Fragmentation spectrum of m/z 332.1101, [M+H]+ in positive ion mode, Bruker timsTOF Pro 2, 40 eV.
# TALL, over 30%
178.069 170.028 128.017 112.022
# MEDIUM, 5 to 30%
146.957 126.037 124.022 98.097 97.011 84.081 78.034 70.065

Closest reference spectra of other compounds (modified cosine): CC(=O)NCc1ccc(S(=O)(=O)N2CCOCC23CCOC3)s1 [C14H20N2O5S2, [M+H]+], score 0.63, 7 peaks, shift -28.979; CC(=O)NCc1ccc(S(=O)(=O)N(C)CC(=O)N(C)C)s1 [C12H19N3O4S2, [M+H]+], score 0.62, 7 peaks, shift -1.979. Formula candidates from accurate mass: C13H21N3O3S2 (+1.2 ppm), C9H20F2N5O2PS (-4.6 ppm), C21H14FNO2 (+5.9 ppm); 64 CHNOPSFCl formulas within 10 ppm. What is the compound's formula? C13H21N3O3S2. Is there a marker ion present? 70.065 = pyrrolinium (proline/pyrrolidine immonium). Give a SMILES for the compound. CNCC1CCCN1S(=O)(=O)c1ccc(CNC(C)=O)s1. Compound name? N-{[5-({2-[(methylamino)methyl]pyrrolidin-1-yl}sulfonyl)thiophen-2-yl]methyl}acetamide.
